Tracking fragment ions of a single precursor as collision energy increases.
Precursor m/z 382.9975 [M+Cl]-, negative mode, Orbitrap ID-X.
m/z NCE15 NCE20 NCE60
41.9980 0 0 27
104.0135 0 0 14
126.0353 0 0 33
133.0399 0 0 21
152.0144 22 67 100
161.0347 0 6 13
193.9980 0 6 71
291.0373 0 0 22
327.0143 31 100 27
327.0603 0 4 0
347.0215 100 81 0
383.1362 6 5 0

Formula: C14H9ClF4N2O2
Smiles: FC(F)(F)c1cc(NC(=O)Nc2ccc(O)cc2F)ccc1Cl
